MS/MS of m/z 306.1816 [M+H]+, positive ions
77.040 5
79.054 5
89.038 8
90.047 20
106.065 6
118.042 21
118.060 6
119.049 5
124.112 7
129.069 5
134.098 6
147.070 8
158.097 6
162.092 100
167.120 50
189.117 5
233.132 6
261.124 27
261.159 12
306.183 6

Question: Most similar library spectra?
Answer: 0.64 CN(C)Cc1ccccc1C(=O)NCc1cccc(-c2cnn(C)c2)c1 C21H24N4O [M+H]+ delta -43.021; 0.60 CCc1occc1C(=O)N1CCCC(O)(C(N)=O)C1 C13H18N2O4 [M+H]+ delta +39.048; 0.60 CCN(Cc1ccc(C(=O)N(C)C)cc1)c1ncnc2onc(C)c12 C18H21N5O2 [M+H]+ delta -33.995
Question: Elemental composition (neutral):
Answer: C16H23N3O3
Question: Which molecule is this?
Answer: (2S,4S)-1-{4-[(dimethylamino)methyl]benzoyl}-4-methoxypyrrolidine-2-carboxamide
Question: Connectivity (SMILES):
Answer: O=C(c1ccc(CN(C)C)cc1)N1CC(OC)CC1C(N)=O
Question: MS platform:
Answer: Bruker timsTOF Pro 2
Question: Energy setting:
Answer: stepped 20/40/60 eV
Question: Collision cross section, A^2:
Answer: 186.9
